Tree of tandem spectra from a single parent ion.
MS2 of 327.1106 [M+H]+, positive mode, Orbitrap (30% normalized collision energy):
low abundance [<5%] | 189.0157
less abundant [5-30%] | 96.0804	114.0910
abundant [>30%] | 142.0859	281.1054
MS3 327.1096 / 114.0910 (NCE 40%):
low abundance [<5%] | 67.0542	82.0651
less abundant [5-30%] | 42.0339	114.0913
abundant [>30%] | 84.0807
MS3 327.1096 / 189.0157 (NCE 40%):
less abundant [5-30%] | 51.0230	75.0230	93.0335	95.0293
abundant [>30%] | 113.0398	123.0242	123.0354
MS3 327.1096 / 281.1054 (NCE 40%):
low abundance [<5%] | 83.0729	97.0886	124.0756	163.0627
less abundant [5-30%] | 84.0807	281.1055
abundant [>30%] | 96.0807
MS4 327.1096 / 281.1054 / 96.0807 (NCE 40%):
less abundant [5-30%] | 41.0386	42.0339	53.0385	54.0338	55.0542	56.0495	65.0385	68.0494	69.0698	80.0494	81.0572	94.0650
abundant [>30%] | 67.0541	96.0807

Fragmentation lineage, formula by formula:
C15H20ClN2O4+, minus C9H8ClNO3 gives C6H12NO+
C15H20ClN2O4+, minus CH2O2 gives C14H18ClN2O2+, minus C8H8ClNO2 gives C6H10N+
Q: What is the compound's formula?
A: C15H19ClN2O4
Q: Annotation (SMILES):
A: COc1ccc(NC(=O)CN2CCCC2(C)C(=O)O)cc1Cl
